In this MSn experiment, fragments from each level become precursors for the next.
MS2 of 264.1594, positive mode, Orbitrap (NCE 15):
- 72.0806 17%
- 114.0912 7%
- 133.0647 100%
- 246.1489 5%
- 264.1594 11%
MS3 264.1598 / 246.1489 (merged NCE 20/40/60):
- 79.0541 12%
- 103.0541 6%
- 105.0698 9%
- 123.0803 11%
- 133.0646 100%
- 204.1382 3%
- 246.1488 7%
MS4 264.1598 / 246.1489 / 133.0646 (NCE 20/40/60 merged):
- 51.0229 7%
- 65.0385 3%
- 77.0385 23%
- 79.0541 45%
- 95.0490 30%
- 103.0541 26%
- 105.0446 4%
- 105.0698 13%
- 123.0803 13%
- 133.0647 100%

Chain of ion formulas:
C15H22NO3+, minus H2O gives C15H20NO2+, minus C6H11NO gives C9H9O+
Q: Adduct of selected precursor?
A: [M+H]+
Q: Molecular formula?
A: C15H21NO3
Q: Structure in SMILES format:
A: CCc1ccc(C(=O)N(CCC(=O)O)C(C)C)cc1
